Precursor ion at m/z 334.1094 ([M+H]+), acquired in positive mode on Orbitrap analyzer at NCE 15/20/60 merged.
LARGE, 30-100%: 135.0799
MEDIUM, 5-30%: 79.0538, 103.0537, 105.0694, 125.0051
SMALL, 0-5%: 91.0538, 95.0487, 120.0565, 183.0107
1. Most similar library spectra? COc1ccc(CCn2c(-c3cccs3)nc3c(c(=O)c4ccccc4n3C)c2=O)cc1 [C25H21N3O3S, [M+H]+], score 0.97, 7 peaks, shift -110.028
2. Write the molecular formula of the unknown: C17H19NO4S
3. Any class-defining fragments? 91.0538 = benzyl/tropylium
4. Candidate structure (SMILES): COc1ccc(C(C)NC(=O)COC(=O)c2sccc2C)cc1
